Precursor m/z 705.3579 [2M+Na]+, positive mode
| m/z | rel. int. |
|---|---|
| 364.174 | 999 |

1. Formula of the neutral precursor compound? C18H23N5O2
2. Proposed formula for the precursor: C36H46N10NaO4+
3. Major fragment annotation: 364.174 C18H23N5NaO2+
4. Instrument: Bruker timsTOF Pro 2
5. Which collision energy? 20/40/60 eV combined
6. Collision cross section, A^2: 266.8
